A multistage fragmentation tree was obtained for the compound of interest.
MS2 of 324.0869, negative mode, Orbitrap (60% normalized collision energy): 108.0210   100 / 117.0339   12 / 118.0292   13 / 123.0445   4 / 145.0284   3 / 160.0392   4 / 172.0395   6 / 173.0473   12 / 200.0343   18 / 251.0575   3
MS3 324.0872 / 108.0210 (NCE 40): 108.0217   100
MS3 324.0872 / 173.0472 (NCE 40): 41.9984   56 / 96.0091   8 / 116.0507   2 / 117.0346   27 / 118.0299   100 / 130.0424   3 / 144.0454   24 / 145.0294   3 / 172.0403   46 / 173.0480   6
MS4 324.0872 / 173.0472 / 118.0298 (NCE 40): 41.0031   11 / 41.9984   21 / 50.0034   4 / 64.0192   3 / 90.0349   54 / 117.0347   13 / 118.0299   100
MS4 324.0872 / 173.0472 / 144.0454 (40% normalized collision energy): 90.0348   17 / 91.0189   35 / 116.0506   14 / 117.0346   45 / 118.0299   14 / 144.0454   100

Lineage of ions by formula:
C18H14NO5-, minus C12H10NO3 gives C6H4O2-
C18H14NO5-, minus C8H7O3 gives C10H7NO2-, minus C3H3O gives C7H4NO-
C18H14NO5-, minus C8H7O3 gives C10H7NO2-, minus CHO gives C9H6NO-
1. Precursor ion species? [M-H]-
2. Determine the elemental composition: C18H15NO5
3. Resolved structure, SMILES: COc1ccc(OCC(=O)Nc2cc(=O)oc3ccccc23)cc1
